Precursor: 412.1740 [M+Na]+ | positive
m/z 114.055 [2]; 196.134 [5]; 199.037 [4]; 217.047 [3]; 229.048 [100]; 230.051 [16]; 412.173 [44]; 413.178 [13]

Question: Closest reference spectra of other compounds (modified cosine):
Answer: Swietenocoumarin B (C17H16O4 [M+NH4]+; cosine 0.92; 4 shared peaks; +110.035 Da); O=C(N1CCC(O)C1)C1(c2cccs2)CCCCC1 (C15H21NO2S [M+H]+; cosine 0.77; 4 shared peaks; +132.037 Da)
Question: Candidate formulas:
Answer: C15H33Cl2N3O4 (-0.1 ppm), C17H24ClN9 (+1.2 ppm), C21H27NO6 (+2.4 ppm), C17H29ClFN5S (+8.1 ppm), C10H29FN9O2PS (-10.0 ppm); 78 CHNOPSFCl formulas within 10 ppm
Question: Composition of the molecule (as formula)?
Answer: C21H27NO6
Question: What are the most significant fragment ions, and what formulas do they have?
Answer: 229.048 C11H10NaO4+, 199.037 C10H8NaO3+, 196.134 C11H18NO2+
Question: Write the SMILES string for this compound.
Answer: COc1c(C)c2c(c(O)c1CC=C(C)CCC(=O)N1CCOCC1)C(=O)OC2
Question: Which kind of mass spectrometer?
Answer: Bruker timsTOF Pro 2
Question: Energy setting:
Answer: 40 eV
Question: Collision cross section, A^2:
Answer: 195.5
